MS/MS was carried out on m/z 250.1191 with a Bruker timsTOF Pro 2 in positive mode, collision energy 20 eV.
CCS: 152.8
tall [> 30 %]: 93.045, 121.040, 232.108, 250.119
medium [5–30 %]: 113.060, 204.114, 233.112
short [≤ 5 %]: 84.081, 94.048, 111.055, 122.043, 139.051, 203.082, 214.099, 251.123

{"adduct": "[M+H]+", "precursor_ion": "C12H16N3O3+", "fragments": "232.108 C12H14N3O2+; 214.099 C12H12N3O+; 204.114 C11H14N3O+; 203.082 C11H11N2O2+; 121.040 C6H5N2O+; 113.060 C6H9O2+; 93.045 C5H5N2+", "formula": "C12H15N3O3", "rdbe": "7", "name": "1-(5-methylpyrazine-2-carbonyl)piperidine-3-carboxylic acid", "smiles": "Cc1cnc(C(=O)N2CCCC(C(=O)O)C2)cn1"}
